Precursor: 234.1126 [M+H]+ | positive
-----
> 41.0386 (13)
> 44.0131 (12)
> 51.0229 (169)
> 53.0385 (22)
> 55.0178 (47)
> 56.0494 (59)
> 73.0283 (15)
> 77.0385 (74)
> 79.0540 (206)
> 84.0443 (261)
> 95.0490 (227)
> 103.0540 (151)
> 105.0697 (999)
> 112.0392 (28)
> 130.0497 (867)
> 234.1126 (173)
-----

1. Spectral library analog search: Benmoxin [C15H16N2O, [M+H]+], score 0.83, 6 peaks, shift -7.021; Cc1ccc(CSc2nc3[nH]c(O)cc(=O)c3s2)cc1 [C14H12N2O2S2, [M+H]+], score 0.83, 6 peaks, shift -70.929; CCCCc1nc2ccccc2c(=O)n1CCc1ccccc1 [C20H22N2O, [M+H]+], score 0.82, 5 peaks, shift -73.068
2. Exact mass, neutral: 233.1052
3. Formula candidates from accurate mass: C13H15NO3 (+0.6 ppm), C11H17F2NS (+1.5 ppm), C8H16ClN5O (+4.2 ppm), C10H16FNO4 (-4.3 ppm), C7H16N5O2P (+5.0 ppm); 6 CHNOPSFCl formulas within 5 ppm
4. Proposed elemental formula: C13H15NO3
5. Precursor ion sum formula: C13H16NO3+
6. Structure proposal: CC(c1ccccc1)N1CC(C(=O)O)CC1=O
7. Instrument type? Orbitrap ID-X, MSn scans merged into one pseudo-MS2
8. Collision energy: merged NCE 15/20/40/60
